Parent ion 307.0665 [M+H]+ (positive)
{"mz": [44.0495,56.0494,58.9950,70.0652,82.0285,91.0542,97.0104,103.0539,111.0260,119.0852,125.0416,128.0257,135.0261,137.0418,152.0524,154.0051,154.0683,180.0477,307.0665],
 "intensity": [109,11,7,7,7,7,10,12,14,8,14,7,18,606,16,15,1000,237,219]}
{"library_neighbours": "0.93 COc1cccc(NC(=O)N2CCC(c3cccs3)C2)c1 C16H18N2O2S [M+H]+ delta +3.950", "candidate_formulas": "C15H15ClN2OS (-0.5 ppm), C11H5F3N8 (+1.0 ppm), C11H13F2N2O4P (+3.7 ppm); 32 CHNOPSFCl formulas within 5 ppm", "formula": "C15H15ClN2OS", "smiles": "O=C(Nc1cccc(Cl)c1)N1CCC(c2ccsc2)C1", "instrument": "Orbitrap ID-X", "collision_energy": "NCE 30%"}
